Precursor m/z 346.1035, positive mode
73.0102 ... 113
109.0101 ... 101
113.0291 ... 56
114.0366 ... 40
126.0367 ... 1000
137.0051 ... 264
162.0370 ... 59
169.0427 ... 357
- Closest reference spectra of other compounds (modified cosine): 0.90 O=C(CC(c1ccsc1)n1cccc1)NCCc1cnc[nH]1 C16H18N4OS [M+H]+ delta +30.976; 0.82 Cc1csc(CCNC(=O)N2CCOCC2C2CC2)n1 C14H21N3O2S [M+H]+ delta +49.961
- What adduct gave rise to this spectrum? [M+H]+
- Neutral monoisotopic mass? 345.0970
- State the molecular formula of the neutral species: C17H19N3OS2
- Identify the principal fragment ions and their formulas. 169.0427 C7H9N2OS+; 162.0370 C9H8NS+; 137.0051 C7H5OS+; 126.0367 C6H8NS+; 114.0366 C5H8NS+; 113.0291 C5H7NS+; 109.0101 C6H5S+
- Present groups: amide; thiophene; thiazole
- Proper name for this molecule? EiM08-39271
- SMILES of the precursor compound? Cc1csc(CCNC(=O)CC(c2ccsc2)n2cccc2)n1
- MS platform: Orbitrap ID-X
- Which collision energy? NCE 60
